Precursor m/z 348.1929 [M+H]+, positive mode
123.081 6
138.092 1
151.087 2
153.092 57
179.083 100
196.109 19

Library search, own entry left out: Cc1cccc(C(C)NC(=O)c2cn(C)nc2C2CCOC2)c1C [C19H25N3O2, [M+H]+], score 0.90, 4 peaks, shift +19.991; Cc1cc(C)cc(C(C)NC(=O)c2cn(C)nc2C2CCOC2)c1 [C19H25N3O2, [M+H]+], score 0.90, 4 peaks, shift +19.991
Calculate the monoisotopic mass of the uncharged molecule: 347.1845
Which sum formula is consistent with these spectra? C18H25N3O4
Which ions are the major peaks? 196.109 C9H14N3O2+; 179.083 C9H11N2O2+; 153.092 C9H13O2+
SMILES: O=C(CCc1c(C)nc(C)[nH]c1=O)NC(COC)c1ccc(CC)o1
Compound: 3-(2,4-dimethyl-6-oxo-1,6-dihydropyrimidin-5-yl)-N-[1-(5-ethylfuran-2-yl)-2-methoxyethyl]propanamide
Instrument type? Bruker timsTOF Pro 2
Which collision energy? 20 eV
Collision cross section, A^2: 190.2
